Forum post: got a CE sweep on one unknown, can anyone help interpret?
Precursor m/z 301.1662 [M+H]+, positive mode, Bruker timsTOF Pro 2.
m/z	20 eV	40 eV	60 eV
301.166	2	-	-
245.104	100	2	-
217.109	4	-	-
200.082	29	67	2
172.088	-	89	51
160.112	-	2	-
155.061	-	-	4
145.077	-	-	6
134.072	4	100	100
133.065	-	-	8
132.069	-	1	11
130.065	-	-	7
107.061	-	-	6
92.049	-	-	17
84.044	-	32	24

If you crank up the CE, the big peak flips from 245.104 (C12H13N4O2+) to 134.072 (C7H8N3+).
1. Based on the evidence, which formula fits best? C16H20N4O2
2. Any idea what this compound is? N-(1-tert-butyl-1H-1,3-benzodiazol-2-yl)-5-oxopyrrolidine-2-carboxamide
3. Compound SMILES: CC(C)(C)n1c(NC(=O)C2CCC(=O)N2)nc2ccccc21
